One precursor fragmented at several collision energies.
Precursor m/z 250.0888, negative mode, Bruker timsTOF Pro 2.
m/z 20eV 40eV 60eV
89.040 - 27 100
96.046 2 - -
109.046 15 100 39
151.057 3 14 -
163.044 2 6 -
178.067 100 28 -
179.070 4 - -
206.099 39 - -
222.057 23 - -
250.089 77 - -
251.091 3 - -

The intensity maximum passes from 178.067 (C10H9FNO-) at low energy to 89.040 (C7H5-) at high energy.
adduct: [M-H]-
formula: C13H14FNO3
smiles: Cc1ccc(C(=O)NC2(C(=O)O)CCC2)cc1F
